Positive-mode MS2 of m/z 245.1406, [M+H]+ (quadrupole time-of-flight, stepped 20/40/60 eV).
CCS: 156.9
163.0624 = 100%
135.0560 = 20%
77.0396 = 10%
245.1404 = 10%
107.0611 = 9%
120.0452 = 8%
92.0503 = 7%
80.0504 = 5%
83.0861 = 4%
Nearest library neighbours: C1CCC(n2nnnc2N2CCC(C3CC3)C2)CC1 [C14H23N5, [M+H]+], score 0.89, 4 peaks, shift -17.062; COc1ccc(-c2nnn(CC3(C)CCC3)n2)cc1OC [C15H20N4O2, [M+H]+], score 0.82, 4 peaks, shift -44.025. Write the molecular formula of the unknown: C13H16N4O. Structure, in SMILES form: C1CCCC1Cn1nnn(-c2ccccc2)c1=O.
